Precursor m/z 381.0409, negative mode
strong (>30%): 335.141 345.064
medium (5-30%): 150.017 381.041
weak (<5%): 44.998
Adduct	[M+Cl]-
Formula	C13H13F3N4O2S
Neutral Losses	ClH (hydrogen chloride) to 345.064
Smiles	C(=O)(Cn1nc(C(F)(F)F)c2c1CCOC2)NCc1nccs1
Instrument	Orbitrap ID-X
Collision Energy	NCE 15%
